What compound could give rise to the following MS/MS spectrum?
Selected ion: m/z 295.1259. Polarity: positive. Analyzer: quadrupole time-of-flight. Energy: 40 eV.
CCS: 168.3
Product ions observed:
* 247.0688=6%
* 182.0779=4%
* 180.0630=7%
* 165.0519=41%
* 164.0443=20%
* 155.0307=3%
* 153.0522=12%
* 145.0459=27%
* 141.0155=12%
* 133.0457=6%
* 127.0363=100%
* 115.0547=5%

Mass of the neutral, [M+H]+ basis: 295.1259 - 1.0073 = 294.1186 Da
30 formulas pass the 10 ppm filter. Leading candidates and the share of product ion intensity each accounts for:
C10H22N4O2S2 +0.7 ppm, 83%
C6H18F3N6O2P +1.8 ppm, 92%
C15H16F2N2O2 +2.2 ppm, 96%
C9H18N4O7 +3.7 ppm, 82%
C8H13F3N8O +7.4 ppm, 98%
Tie-break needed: C15H16F2N2O2 = C8H13F3N8O on fragment coverage. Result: C15H16F2N2O2 (+2.2 ppm, RDBE 8).
Fragment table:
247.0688 C13H9F2N2O+, loss of C2H8O
182.0779 C10H10F2N+, loss of C5H7NO2
180.0630 C10H8F2N+, loss of C5H9NO2
165.0519 C10H7F2+, loss of C5H10N2O2
164.0443 C10H6F2+, loss of C5H11N2O2
153.0522 C9H7F2+, loss of C6H10N2O2
145.0459 C7H7F2O+, loss of C8H10N2O
141.0155 C7H3F2O+, loss of C8H14N2O
127.0363 C7H5F2+, loss of C8H12N2O2
Likely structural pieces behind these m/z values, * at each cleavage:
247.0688 *C(NC(=O)C(C)(C)C#N)C(*)c1ccc(F)c(F)c1
145.0459 *OC(*)c1ccc(F)c(F)c1
141.0155 *OC(*)c1ccc(F)c(F)c1
127.0363 *C(*)c1ccc(F)c(F)c1
Identity: rac-2-cyano-N-[(2R,3S)-2-(3,4-difluorophenyl)oxolan-3-yl]-2,2-dimethylacetamide, C15H16F2N2O2, structure N(C(=O)C(C)(C)C#N)C1CCOC1c1ccc(F)c(F)c1.
